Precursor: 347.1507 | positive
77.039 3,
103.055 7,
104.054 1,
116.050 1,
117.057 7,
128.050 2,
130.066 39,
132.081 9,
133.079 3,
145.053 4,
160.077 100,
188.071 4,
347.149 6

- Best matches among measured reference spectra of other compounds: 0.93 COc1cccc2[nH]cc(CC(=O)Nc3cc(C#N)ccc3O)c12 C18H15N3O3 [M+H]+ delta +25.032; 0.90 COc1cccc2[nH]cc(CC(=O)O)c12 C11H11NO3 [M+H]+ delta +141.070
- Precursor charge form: [M+H]+
- Formulas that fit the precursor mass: C9H23FN6O5S (-0.1 ppm), C20H18N4O2 (+1.3 ppm), C14H23ClN4O4 (+7.6 ppm); 71 CHNOPSFCl formulas within 10 ppm
- what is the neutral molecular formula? C20H18N4O2
- Parent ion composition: C20H19N4O2+
- Assigned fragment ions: 160.077 C10H10NO+; 132.081 C9H10N+; 130.066 C9H8N+
- Deduced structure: COc1cccc2[nH]cc(CC(=O)Nc3cccc(-c4cn[nH]c4)c3)c12
- MS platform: Bruker timsTOF Pro 2
- Energy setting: stepped 20/40/60 eV
- CCS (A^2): 189.1
